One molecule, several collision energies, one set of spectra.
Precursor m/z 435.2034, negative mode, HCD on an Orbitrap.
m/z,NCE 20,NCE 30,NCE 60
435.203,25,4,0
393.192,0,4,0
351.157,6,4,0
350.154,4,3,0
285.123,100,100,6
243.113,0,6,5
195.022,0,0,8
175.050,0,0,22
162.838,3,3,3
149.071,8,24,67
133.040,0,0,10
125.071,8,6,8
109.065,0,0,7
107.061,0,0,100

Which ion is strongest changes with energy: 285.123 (C16H17N2O3-) at the low end, 107.061 (C6H7N2-) at the high end.
adduct: [M-H]-
fragments: 285.123 C16H17N2O3-, 175.050 C9H7N2O2-, 149.071 C8H9N2O-, 107.061 C6H7N2-
formula: C24H28N4O4
smiles: CC(=O)Nc1cccc(NC(=O)C2CCC(C(=O)Nc3cccc(NC(C)=O)c3)CC2)c1
